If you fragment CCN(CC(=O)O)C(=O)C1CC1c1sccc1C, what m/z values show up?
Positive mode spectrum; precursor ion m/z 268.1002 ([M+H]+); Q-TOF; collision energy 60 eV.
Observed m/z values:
Peak: 70.9939, Intensity: 3
Peak: 77.0382, Intensity: 54
Peak: 78.0475, Intensity: 14
Peak: 91.0547, Intensity: 32
Peak: 93.0709, Intensity: 5
Peak: 93.0736, Intensity: 5
Peak: 94.9969, Intensity: 2 "C5H3S+"
Peak: 96.0425, Intensity: 4
Peak: 97.0109, Intensity: 100 "C5H5S+"
Peak: 103.0541, Intensity: 42
Peak: 104.0621, Intensity: 18
Peak: 109.0103, Intensity: 6 "C6H5S+"
Peak: 111.0275, Intensity: 8 "C6H7S+"
Peak: 121.0112, Intensity: 20 "C7H5S+"
Peak: 122.0181, Intensity: 46 "C7H6S+"
Peak: 131.0494, Intensity: 21
Peak: 135.0265, Intensity: 7 "C8H7S+"
Peak: 137.0448, Intensity: 2
Peak: 150.0139, Intensity: 18 "C8H6OS+"
Peak: 163.0217, Intensity: 3 "C9H7OS+"
Collision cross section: 156.1
